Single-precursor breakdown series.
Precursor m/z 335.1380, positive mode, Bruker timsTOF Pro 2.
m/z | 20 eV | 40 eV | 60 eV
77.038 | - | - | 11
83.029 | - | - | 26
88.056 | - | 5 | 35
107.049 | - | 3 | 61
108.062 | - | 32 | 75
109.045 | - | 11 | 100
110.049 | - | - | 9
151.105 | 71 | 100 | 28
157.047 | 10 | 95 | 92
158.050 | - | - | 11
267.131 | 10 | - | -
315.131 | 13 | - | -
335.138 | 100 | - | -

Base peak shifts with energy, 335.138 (C15H19F4N2O2+) first, then 109.045 (C7H6F+) at the top of the ramp.
Precursor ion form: [M+H]+. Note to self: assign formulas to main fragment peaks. 315.131 C15H18F3N2O2+; 267.131 C14H17F2N2O+; 151.105 C6H13F2N2+; 109.045 C7H6F+; 108.062 C4H8F2N+; 107.049 C7H7O+; 88.056 C4H7FN+; 83.029 C5H4F+. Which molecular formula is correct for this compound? C15H18F4N2O2. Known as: 1-[4-(2,2-difluoroethyl)piperazin-1-yl]-2-[3-(difluoromethoxy)phenyl]ethan-1-one. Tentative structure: O=C(Cc1cccc(OC(F)F)c1)N1CCN(CC(F)F)CC1.
